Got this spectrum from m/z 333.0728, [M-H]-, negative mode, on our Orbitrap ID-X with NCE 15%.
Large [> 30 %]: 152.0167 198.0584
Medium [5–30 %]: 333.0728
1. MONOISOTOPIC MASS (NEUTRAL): 334.0810
2. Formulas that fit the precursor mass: C11H11ClN10O (-1.5 ppm), C12H14F3N4O2P (-1.7 ppm), C17H19O3PS (+2.5 ppm), C16H18N2O2S2 (-2.7 ppm); 47 CHNOPSFCl formulas within 5 ppm
3. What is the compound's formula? C16H18N2O2S2
4. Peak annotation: 198.0584 C9H12NO2S-; 152.0167 C7H6NOS-
5. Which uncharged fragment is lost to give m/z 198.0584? C7H5NS
6. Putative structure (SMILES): CCOC(=O)c1c(NC(=S)Nc2ccccc2)sc(C)c1C
